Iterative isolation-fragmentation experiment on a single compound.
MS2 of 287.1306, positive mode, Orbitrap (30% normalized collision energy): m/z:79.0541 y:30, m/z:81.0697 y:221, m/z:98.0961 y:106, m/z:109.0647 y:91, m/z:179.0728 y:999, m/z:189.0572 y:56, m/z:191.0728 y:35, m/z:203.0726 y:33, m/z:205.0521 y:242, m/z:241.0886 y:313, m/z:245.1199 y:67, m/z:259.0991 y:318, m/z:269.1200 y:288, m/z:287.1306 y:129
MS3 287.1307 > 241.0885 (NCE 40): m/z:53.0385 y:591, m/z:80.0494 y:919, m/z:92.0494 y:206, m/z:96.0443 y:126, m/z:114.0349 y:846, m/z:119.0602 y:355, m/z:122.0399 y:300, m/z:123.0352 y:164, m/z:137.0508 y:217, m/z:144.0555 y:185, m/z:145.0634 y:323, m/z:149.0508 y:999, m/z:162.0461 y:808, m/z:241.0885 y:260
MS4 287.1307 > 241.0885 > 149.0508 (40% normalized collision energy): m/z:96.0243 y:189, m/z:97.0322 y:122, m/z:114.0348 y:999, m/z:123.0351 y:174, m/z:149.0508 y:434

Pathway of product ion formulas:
C15H16FN4O+ -(C2H6O)-> C13H10FN4+
Question: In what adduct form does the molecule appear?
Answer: [M+H]+
Question: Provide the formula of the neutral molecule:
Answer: C15H15FN4O
Question: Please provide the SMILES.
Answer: O=C(Nc1ccn(-c2ncccc2F)n1)C1CC12CCC2
Question: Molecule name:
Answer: N-[1-(3-fluoropyridin-2-yl)-1H-pyrazol-3-yl]spiro[2.3]hexane-1-carboxamide
